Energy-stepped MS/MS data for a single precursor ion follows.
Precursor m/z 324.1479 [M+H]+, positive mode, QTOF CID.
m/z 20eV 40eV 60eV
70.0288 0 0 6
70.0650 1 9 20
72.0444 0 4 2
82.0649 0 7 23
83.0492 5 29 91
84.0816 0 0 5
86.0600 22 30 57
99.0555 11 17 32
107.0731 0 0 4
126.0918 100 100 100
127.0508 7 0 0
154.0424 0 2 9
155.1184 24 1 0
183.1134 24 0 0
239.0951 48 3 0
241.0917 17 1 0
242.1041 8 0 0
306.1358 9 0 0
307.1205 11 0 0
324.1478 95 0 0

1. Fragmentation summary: 307.1205 C16H20ClN2O2+; 239.0951 C12H16ClN2O+; 183.1134 C9H15N2O2+; 155.1184 C8H15N2O+; 126.0918 C7H12NO+; 99.0555 C4H7N2O+; 86.0600 C4H8NO+; 83.0492 C5H7O+
2. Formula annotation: C16H22ClN3O2
3. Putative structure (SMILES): Cc1cc(Cl)ccc1NC(=O)CN1CCNC(=O)CC1(C)C
